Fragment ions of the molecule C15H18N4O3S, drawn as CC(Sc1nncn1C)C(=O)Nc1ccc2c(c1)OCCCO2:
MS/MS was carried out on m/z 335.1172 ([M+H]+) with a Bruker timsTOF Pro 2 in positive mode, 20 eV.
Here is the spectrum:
142.0438 -- 5 "C5H8N3S+"
162.0552 -- 2 "C9H8NO2+"
170.0387 -- 100 "C6H8N3OS+"
192.1028 -- 2 "C11H14NO2+"
220.0972 -- 20 "C12H14NO3+"
335.1179 -- 18 "C15H19N4O3S+"
CCS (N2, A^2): 183.2
